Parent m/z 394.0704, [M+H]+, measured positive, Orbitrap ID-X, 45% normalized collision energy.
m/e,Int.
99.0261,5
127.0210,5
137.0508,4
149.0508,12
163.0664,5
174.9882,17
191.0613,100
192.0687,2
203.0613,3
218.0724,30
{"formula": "C17H16FN3O3S2", "smiles": "CCc1ccc(S(=O)(=O)N2CCc3nc4ccc(F)cn4c(=O)c3C2)s1"}
